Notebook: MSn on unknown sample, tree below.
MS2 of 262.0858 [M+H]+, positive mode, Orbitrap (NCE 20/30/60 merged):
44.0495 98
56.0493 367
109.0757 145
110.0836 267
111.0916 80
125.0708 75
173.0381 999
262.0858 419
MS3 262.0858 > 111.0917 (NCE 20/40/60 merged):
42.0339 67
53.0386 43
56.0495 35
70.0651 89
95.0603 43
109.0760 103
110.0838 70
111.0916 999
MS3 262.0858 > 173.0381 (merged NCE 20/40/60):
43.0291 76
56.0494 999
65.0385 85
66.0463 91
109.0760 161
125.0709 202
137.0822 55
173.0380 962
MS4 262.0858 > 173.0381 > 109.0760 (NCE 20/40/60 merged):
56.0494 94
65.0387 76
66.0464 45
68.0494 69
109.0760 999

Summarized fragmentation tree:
C9H16N3O4S+ -(C3H5NO4S)-> C6H11N2+
C9H16N3O4S+ -(C3H7NO2)-> C6H9N2O2S+ -(O2S)-> C6H9N2+
FORMULA: C9H15N3O4S
SMILES: Cc1nn(C)c(C)c1S(=O)(=O)N(C)CC(=O)O
